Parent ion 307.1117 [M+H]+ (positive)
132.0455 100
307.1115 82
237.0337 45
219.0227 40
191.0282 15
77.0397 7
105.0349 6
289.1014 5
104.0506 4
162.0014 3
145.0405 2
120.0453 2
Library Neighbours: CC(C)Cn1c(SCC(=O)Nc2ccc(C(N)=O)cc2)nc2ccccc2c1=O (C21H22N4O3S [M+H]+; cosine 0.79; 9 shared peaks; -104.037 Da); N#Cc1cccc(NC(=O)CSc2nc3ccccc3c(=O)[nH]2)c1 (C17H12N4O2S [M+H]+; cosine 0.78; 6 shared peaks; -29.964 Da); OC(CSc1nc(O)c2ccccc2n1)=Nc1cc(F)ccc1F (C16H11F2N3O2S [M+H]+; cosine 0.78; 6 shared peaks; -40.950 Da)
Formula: C15H18N2O3S
Groups: carboxylic acid, thioether, benzene ring, pyrimidine
Smiles: CC(C)CCn1c(SCC(=O)O)nc2ccccc2c1=O
Instrument: Bruker timsTOF Pro 2
Collision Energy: 20/40/60 eV combined
Ccs: 170.0
